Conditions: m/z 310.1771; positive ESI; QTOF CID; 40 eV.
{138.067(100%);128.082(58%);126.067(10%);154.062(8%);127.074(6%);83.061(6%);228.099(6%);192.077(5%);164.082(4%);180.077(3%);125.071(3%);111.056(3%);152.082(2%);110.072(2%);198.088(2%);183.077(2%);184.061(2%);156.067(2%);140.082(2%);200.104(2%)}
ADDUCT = [M+H]+
FORMULA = C15H23N3O4
SMILES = Cc1c(NC(=O)C2(O)COC2)c(=O)n(C2CCCCC2)n1C
